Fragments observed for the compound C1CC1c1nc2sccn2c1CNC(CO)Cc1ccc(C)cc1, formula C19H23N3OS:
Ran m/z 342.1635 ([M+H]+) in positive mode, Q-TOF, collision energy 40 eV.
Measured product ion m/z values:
strong (>30%): 165.049 [C8H9N2S+]
medium (5-30%): 105.071 [C8H9+] 137.017 [C6H5N2S+] 138.038 177.049 [C9H9N2S+]
weak (<5%): 100.010 119.086 [C9H11+] 151.033 [C7H7N2S+] 179.064 [C9H11N2S+] 342.164 [C19H24N3OS+]
